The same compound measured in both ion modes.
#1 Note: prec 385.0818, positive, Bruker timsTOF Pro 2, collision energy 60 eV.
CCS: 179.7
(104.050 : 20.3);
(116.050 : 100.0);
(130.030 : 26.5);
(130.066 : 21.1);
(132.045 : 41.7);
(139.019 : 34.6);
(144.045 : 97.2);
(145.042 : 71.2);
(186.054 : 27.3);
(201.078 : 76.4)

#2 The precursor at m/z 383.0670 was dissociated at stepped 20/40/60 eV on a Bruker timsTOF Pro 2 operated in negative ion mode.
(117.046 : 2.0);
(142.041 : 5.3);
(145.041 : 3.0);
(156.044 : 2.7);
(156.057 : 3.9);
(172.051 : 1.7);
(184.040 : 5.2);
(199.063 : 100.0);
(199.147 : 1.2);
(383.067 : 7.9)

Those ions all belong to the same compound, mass 384.0745 from 385.0818 as [M+H]+, 384.0743 from 383.0670 as [M-H]-.
1. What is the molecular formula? C17H13ClN6O3
2. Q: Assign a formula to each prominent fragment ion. from the [M-H]- precursor, 199.063 C10H7N4O-
3. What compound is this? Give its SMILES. Cn1c(=O)c2ccccc2n2c(CNc3ccc(Cl)c([N+](=O)[O-])c3)nnc12
